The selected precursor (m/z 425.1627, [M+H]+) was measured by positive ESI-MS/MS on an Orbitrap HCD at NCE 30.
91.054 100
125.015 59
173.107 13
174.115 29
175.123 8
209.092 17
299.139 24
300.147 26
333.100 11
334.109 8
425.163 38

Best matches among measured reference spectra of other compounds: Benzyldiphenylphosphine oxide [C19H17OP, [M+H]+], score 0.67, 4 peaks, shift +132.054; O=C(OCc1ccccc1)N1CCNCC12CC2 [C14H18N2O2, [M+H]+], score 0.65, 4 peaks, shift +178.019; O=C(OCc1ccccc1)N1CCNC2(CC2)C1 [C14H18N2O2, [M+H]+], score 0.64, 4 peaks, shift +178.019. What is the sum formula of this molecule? C24H25ClN2O3. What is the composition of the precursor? C24H26ClN2O3+. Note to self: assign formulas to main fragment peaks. 300.147 C17H20N2O3+, 299.139 C17H19N2O3+, 174.115 C11H14N2+, 125.015 C7H6Cl+, 91.054 C7H7+. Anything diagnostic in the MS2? 125.015 = chlorobenzyl, 91.054 = benzyl/tropylium. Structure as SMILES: O=c1cc(CN2CCN(Cc3ccccc3)CC2)occ1OCc1cccc(Cl)c1.
